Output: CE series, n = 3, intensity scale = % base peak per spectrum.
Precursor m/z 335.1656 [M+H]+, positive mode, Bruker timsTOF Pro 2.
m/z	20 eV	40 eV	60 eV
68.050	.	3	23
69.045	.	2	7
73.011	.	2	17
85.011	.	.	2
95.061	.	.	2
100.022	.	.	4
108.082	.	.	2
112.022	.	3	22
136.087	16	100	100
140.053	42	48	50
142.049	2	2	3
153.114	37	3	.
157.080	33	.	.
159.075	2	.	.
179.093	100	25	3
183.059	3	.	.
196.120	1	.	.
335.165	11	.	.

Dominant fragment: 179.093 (C8H11N4O+) at low energy, 136.087 (C7H10N3+) at high energy.
FORMULA	C15H22N6OS
SMILES	N(C(=O)NC1CCCn2nc(C)nc21)C(CC)c1ncc(C)s1
